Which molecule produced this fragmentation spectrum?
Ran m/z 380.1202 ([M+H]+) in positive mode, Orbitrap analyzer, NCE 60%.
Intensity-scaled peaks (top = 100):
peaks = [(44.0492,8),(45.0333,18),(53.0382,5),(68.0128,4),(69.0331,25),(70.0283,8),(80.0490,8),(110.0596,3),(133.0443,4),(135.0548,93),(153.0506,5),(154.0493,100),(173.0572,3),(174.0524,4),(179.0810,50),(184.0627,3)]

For [M+H]+ the neutral molecule weighs 380.1202 - 1.0073 = 379.1129.
Formula: C18H16F3N3O3, -3.8 ppm, RDBE 11 (one of 64 candidates at 5 ppm).
Product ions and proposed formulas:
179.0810 C9H11N2O2+, loss of C9H6F3NO
135.0548 C7H7N2O+, loss of C11H10F3NO2
80.0490 C5H6N+, loss of C13H11F3N2O3
70.0283 C3H4NO+, loss of C15H13F3N2O2
69.0331 C4H5O+, loss of C14H12F3N3O2
Give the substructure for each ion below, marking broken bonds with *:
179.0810 *CCN(*)C(=O)c1cc(C2CC2)on1
70.0283 *CCNC(*)=O
Formula C18H16F3N3O3 - structure O=C1NCCN(C(=O)c2cc(C3CC3)on2)C1c1ccc(C(F)(F)F)cc1.
